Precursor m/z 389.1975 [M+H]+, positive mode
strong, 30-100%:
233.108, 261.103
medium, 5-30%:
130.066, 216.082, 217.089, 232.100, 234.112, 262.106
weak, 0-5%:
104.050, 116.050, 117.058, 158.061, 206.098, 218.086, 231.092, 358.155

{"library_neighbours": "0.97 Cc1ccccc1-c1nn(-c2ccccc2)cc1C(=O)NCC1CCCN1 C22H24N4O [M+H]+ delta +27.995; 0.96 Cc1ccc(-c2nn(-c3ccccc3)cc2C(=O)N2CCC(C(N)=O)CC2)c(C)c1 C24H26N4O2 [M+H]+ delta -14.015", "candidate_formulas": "C23H24N4O2 (+0.8 ppm), C14H33ClN4O4S (-2.3 ppm), C16H29FN6S2 (+5.9 ppm), C17H29ClN4O4 (+6.4 ppm), C15H31ClF2N4OS (+7.0 ppm); 88 CHNOPSFCl formulas within 10 ppm", "formula": "C23H24N4O2", "smiles": "Cc1ccccc1-c1nn(-c2ccccc2)cc1C(=O)NC1CCC(=O)N(C)C1", "instrument": "Bruker timsTOF Pro 2", "collision_energy": "40 eV", "ccs": "200.2"}
